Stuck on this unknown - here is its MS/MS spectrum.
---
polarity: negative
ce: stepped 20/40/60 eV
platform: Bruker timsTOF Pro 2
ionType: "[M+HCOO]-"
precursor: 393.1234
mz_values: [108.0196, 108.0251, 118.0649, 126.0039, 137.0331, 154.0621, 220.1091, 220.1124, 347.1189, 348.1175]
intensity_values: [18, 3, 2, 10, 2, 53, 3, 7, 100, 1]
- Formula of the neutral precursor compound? C16H20N4O3S
- Putative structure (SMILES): CCOC(=O)c1c[nH]n(C2CCN(C(=O)c3cccs3)CC2)c1=N
- What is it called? ethyl 3-imino-2-[1-(thiophene-2-carbonyl)piperidin-4-yl]-2,3-dihydro-1H-pyrazole-4-carboxylate
